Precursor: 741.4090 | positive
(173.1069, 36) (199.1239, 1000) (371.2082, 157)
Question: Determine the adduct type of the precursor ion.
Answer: [2M+H]+
Question: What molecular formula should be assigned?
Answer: C20H26N4O3
Question: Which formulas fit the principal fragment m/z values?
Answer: 371.2082 C20H27N4O3+, 199.1239 C13H15N2+, 173.1069 C11H13N2+
Question: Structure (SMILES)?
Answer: CC(=O)N1CC(O)CC1C(=O)NC(C)c1ccc(-n2nc(C)cc2C)cc1
Question: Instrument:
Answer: Bruker timsTOF Pro 2
Question: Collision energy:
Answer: 60 eV
Question: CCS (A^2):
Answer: 261.6
